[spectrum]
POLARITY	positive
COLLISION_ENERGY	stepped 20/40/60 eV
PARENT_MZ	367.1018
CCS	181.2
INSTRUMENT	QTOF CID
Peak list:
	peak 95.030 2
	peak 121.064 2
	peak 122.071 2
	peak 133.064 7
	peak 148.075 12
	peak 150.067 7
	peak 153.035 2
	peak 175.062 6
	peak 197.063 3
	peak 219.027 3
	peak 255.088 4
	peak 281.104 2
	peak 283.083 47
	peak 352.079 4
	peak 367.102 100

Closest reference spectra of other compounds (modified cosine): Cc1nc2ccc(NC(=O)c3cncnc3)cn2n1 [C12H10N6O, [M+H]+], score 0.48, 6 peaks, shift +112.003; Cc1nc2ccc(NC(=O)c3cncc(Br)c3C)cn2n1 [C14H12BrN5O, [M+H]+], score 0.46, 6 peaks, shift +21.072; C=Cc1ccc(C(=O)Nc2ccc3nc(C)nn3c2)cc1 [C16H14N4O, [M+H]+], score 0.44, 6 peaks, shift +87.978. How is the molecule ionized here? [M+H]+. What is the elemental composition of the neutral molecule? C16H13F3N4O3. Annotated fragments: 352.079 C15H11F3N4O3+; 283.083 C14H11N4O3+. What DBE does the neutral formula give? 11. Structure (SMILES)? c1(C(=O)Nc2ccc3nc(C)nn3c2)cc(OC)ccc1OC(F)(F)F.
